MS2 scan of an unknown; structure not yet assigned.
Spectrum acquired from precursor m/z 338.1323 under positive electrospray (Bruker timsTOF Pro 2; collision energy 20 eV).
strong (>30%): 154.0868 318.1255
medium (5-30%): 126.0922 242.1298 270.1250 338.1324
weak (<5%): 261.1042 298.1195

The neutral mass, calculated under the [M+H]+ assumption, is 338.1323 - 1.0073 = 337.1250 Da.
Formula: C16H17F2N3O3, +3.6 ppm, RDBE 9 (one of 58 candidates at 10 ppm).
Annotated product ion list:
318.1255 C16H17FN3O3+, loss of hydrogen fluoride (FH)
298.1195 C16H16N3O3+, loss of F2H2
126.0922 C7H12NO+, loss of C9H6F2N2O2
Spectrum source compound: CN1CCCCC(c2nc(-c3ccccc3OC(F)F)no2)C1=O, C16H17F2N3O3.
